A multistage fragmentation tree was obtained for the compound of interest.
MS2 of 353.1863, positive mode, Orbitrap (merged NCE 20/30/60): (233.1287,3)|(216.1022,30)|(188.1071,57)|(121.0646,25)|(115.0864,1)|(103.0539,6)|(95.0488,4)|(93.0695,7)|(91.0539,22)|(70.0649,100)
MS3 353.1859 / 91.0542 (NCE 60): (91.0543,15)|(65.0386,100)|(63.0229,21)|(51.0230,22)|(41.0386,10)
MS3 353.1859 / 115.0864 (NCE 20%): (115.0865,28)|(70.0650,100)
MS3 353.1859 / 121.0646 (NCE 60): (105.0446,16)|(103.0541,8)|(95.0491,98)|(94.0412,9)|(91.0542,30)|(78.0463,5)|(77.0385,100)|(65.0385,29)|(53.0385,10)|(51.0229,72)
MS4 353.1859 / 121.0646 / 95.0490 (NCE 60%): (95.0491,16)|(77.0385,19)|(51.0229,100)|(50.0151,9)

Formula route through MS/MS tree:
C21H25N2O3+, minus C14H18N2O3 gives C7H7+
C21H25N2O3+, minus C16H14O2 gives C5H11N2O+
C21H25N2O3+, minus C13H16N2O2 gives C8H9O+, minus C2H2 gives C6H7O+
1. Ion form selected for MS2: [M+H]+
2. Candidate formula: C21H24N2O3
3. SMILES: CC(NC(=O)C1CCCN1C(=O)Cc1ccccc1)c1cccc(O)c1
